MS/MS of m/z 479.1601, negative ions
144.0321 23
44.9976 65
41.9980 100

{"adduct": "[M+HCOO]-", "formula": "C20H26N4O5S", "fragments": "41.9980 CNO-", "rdbe": "10", "smiles": "CC1CCC(NC(=O)c2nnc(-c3ccc(S(=O)(=O)N4CCOCC4)cc3)o2)CC1", "name": "N-(4-METHYLCYCLOHEXYL)-5-[4-(MORPHOLINE-4-SULFONYL)PHENYL]-1,3,4-OXADIAZOLE-2-CARBOXAMIDE", "instrument": "Orbitrap ID-X", "collision_energy": "NCE 60%"}
